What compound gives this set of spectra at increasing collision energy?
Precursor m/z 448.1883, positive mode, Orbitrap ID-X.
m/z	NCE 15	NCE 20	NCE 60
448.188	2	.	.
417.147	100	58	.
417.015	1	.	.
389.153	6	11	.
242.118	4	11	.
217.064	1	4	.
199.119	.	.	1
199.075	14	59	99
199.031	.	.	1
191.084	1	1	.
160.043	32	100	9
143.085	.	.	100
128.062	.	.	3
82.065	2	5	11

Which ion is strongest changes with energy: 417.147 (C21H25N2O5S+) at the low end, 143.085 (C11H11+) at the high end.
ADDUCT	[M+H]+
FRAGMENTS	417.147 C21H25N2O5S+, 389.153 C20H25N2O4S+, 242.118 C15H16NO2+, 199.075 C13H11O2+, 160.043 C6H10NO2S+, 143.085 C11H11+, 82.065 C5H8N+
FORMULA	C22H29N3O5S
SMILES	CCc1ccc(-c2ccc(C(=O)N(CC(=O)NC)CC3CCN(S(C)(=O)=O)C3)o2)cc1
